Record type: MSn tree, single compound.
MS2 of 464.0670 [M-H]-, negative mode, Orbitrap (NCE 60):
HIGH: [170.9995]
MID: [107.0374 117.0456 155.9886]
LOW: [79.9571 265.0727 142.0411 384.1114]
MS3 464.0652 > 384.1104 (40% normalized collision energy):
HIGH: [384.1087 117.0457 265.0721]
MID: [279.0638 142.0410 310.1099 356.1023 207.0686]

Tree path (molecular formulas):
C21H14N5O6S- -(O3S)-> C21H14N5O3-
- Formula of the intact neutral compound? C21H15N5O6S
- Candidate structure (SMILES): O=c1c(N=Nc2ccc(S(=O)(=O)O)cc2)c(-c2ccc([N+](=O)[O-])cc2)[nH]n1-c1ccccc1
- What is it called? PHPS1
